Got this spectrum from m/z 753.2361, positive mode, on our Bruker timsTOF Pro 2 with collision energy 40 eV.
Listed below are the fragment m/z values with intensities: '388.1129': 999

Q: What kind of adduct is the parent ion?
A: [2M+Na]+
Q: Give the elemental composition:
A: C17H23N3O2S2
